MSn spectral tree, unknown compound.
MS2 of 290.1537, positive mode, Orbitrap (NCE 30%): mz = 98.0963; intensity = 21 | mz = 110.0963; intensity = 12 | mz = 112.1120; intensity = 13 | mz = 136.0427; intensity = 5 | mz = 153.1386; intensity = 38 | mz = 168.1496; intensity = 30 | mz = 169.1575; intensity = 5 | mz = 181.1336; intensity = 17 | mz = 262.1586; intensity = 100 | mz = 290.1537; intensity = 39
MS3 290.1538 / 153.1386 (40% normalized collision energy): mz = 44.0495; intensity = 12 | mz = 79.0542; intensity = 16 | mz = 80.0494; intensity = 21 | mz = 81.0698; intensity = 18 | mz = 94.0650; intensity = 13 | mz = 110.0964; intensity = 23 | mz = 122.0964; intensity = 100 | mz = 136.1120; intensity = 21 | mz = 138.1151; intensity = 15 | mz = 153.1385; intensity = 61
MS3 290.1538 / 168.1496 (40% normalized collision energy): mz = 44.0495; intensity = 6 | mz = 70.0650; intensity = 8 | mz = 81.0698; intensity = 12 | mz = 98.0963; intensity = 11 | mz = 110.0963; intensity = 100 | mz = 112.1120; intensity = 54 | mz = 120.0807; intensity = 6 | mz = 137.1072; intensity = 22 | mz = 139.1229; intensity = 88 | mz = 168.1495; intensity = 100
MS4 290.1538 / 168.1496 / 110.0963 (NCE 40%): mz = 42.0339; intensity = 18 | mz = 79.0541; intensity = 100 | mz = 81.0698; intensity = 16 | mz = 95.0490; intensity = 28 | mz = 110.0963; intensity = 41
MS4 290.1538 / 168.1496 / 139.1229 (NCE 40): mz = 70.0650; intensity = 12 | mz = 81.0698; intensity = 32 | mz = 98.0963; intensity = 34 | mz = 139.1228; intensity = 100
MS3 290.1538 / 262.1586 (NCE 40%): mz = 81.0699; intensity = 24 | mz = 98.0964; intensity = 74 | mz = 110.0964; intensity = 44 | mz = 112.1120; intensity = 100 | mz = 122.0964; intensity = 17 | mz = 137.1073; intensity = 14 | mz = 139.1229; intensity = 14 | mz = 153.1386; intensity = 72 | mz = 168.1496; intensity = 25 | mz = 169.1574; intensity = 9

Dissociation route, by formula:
C12H24N3O3S+, minus C3H7NO3S gives C9H17N2+
C12H24N3O3S+, minus C3H6O3S gives C9H18N3+, minus C2H6N2 gives C7H12N+
C12H24N3O3S+, minus C3H6O3S gives C9H18N3+, minus CH3N gives C8H15N2+
C12H24N3O3S+, minus CO gives C11H24N3O2S+
1. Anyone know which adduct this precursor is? [M+H]+
2. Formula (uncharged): C12H23N3O3S
3. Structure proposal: CCS(=O)(=O)NCCN1CC(=O)NC2CCCCC21
